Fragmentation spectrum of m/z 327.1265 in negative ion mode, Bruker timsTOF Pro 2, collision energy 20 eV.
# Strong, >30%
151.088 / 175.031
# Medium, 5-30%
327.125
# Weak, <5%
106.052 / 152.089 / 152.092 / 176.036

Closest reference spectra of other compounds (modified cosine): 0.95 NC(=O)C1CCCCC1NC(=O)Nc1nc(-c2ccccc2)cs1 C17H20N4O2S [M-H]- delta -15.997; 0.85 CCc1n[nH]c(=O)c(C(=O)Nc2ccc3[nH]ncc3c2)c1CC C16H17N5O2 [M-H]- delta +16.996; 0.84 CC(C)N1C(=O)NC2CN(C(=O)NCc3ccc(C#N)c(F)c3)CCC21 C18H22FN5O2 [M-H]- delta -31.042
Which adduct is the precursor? [M-H]-
Provide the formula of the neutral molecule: C17H17FN4O2
Fragment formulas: 175.031 C9H4FN2O-, 151.088 C8H11N2O-
Write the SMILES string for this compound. N#Cc1ccc(CNC(=O)C2CCCOC2c2cn[nH]c2)cc1F
Library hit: (2R,3R)-N-[(4-cyano-3-fluorophenyl)methyl]-2-(1H-pyrazol-4-yl)oxane-3-carboxamide
